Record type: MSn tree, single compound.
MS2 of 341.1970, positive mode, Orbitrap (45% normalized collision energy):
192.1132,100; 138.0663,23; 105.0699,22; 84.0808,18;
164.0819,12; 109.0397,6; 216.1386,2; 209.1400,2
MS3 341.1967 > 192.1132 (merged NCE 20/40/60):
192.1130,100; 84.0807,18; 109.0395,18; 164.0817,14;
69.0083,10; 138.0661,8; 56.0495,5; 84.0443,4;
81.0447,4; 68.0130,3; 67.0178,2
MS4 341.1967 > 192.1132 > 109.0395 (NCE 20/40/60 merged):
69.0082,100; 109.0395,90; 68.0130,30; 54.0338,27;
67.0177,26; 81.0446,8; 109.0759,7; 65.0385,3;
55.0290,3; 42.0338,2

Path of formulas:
C19H25N4O2+ -(C9H11NO)-> C10H14N3O+ -(C5H9N)-> C5H5N2O+
Adduct	[M+H]+
Formula	C19H24N4O2
Smiles	Cc1ccc(CC(=O)NC2CCCN(c3nc(C)cc(=O)[nH]3)C2)cc1
